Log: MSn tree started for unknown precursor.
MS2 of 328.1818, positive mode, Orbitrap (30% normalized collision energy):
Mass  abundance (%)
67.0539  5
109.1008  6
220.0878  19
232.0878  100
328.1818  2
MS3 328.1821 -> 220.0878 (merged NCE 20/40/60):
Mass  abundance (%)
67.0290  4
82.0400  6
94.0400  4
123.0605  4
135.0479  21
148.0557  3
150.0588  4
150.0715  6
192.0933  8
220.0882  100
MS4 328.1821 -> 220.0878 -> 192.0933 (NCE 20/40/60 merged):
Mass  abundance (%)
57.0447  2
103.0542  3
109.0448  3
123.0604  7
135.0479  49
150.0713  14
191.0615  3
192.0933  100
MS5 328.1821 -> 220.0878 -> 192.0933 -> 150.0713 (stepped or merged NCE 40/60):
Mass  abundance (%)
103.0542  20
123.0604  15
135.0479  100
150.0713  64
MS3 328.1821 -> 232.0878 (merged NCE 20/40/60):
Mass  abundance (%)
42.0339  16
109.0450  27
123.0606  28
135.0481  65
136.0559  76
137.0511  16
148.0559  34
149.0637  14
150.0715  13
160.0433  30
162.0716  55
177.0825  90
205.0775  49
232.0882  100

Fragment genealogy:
C19H23FN3O+ -(C8H12)-> C11H11FN3O+ -(CO)-> C10H11FN3+ -(CH2N2)-> C9H9FN+
C19H23FN3O+ -(C7H12)-> C12H11FN3O+
Adduct: [M+H]+
Formula: C19H22FN3O
Name: 3-{[2-(cyclohex-1-en-1-yl)ethyl]amino}-1-(3-fluoro-4-methylphenyl)-1,2-dihydropyrazin-2-one
Smiles: Cc1ccc(-n2ccnc(NCCC3=CCCCC3)c2=O)cc1F
